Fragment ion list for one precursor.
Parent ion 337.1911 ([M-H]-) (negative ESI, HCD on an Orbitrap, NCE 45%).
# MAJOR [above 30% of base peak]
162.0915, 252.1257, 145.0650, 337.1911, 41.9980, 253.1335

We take [M-H]-, so the intact neutral weighs 337.1911 + 1.0073 = 338.1984 Da.
Against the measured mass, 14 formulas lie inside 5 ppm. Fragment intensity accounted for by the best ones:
C16H27ClN6 -0.6 ppm, 89%
C13H30N4O4S -1.2 ppm, 51%
C14H23FN8O +1.5 ppm, 100%
C14H31FN4S2 +2.8 ppm, 40%
C21H26N2O2 -3.1 ppm, 100%
Coverage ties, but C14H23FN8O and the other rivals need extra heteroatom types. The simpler C21H26N2O2 is right (-3.1 ppm; RDBE 10).
Taking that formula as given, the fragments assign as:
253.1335 C16H17N2O-, loss of C5H8O
252.1257 C16H16N2O-, loss of C5H9O
162.0915 C10H12NO-, loss of C11H13NO
145.0650 C10H9O-, loss of C11H16N2O
41.9980 CNO-, loss of C20H25NO; cyanate
Fragment-to-structure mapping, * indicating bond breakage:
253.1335 *C(NC(=O)CCc1ccccc1C)c1cccnc1
252.1257 *C(NC(=O)CCc1ccccc1C)c1cccnc1
162.0915 *NC(=O)CCc1ccccc1C
145.0650 *C(=O)CCc1ccccc1C
Structure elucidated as Cc1ccccc1CCC(=O)NC(c1cccnc1)C1CCOCC1; its formula is C21H26N2O2.
